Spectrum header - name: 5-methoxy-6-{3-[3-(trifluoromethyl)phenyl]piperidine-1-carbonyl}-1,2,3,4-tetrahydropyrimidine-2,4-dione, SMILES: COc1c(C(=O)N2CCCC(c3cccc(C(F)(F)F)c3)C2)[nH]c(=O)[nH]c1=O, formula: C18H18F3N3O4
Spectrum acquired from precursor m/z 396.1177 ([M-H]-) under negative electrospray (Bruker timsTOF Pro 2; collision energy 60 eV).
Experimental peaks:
[294.073,57]|[282.061,11]|[266.043,23]|[198.053,18] C10H7F3N-|[127.016,17]|[126.007,100] C4H2N2O3-|[98.012,44] C3H2N2O2-
CCS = 189.5
